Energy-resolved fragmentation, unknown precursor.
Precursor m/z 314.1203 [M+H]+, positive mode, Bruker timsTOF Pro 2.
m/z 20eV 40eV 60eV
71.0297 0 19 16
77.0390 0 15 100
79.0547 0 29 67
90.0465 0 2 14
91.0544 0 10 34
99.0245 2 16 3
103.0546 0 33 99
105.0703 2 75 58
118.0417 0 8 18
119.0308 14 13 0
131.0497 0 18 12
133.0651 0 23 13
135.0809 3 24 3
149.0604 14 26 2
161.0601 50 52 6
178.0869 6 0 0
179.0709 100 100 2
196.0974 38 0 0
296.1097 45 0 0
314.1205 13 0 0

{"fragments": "296.1097 C15H16F2NO3+, 161.0601 C10H9O2+, 135.0809 C9H11O+, 133.0651 C9H9O+, 119.0308 C5H5F2O+, 118.0417 C8H6O+, 105.0703 C8H9+, 103.0546 C8H7+", "formula": "C15H17F2NO4", "smiles": "COc1cc(C(=O)O)ccc1CCNC(=O)C1C(C)C1(F)F", "name": "rac-4-(2-{[(1R,3S)-2,2-difluoro-3-methylcyclopropyl]formamido}ethyl)-3-methoxybenzoic acid"}
